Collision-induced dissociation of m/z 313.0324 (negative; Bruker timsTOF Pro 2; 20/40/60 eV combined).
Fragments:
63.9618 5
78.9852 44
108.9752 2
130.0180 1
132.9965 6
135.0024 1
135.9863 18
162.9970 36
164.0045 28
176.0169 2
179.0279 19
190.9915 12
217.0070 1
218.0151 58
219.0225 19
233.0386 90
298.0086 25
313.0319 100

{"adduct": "[M-H]-", "formula": "C12H14N2O4S2", "name": "3-methanesulfonyl-N-(6-methoxy-1,3-benzothiazol-2-yl)propanamide", "smiles": "COc1ccc2nc(NC(=O)CCS(C)(=O)=O)sc2c1"}
